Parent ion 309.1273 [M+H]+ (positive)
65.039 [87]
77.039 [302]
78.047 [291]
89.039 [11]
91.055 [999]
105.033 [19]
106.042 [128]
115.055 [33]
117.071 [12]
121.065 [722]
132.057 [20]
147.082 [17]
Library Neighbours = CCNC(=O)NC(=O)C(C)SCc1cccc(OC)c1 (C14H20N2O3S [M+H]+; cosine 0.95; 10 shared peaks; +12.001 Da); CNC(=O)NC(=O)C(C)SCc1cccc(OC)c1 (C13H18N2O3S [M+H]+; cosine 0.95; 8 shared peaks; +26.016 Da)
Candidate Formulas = C15H20N2O3S (+1.8 ppm), C13H25O4PS (-3.5 ppm), C10H21ClN6OS (+4.6 ppm); 42 CHNOPSFCl formulas within 10 ppm
Formula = C15H20N2O3S
Fragments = 121.065 C8H9O+; 106.042 C7H6O+; 91.055 C7H7+; 78.047 C6H6+; 77.039 C6H5+; 65.039 C5H5+
Diagnostic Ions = 91.055 = benzyl/tropylium; 77.039 = phenyl
Smiles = COc1cccc(CSC(C)C(=O)NC(=O)NC2CC2)c1
Instrument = Bruker timsTOF Pro 2
Collision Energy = 60 eV
Ccs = 163.4
